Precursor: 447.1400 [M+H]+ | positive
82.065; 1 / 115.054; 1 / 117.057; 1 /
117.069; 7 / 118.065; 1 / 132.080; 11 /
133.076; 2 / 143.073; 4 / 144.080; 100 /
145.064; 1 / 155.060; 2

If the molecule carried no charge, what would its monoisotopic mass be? 446.1334
Formula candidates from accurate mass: C22H26N2O4S2 (-1.5 ppm), C16H28ClF5O4S (+2.3 ppm), C20H17F3N6O3 (+2.9 ppm), C18H28ClN4O3PS (+4.3 ppm), C12H21F3N8O5S (+4.4 ppm); 147 CHNOPSFCl formulas within 5 ppm
Which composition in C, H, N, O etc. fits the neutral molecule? C22H26N2O4S2
Give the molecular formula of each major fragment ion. 144.080 C10H10N+, 143.073 C10H9N+, 132.080 C9H10N+
Index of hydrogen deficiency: 11
Functional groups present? sulfone, secondary amine, benzene ring, indole
Annotated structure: CCc1ccc(S(=O)(=O)C2CS(=O)(=O)CC2NCCc2c[nH]c3ccccc23)cc1
Which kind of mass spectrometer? Orbitrap ID-X
CE: 60% (normalized)
